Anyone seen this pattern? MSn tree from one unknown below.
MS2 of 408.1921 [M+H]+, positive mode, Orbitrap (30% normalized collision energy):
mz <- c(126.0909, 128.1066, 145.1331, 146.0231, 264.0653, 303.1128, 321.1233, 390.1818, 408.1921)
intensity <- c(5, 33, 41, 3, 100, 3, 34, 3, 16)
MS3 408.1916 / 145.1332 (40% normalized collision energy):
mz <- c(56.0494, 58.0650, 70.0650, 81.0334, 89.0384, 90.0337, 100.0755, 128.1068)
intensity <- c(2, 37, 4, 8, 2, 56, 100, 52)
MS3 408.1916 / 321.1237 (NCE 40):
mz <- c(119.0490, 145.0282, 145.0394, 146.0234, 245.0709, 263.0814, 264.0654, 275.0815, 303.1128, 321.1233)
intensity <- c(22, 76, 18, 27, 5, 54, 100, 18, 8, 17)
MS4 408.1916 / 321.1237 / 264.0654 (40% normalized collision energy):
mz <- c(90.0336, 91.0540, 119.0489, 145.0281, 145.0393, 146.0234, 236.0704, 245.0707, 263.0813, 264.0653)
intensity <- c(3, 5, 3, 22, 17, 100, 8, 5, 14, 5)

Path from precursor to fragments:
C23H26N3O4+, minus C16H9NO3 gives C7H17N2O+
C23H26N3O4+, minus C4H9NO gives C19H17N2O3+, minus C3H7N gives C16H10NO3+
- From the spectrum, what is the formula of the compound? C23H25N3O4
- Top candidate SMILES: O=C(Nc1ccccc1C(=O)NCCCN1CCOCC1)c1cc2ccccc2o1
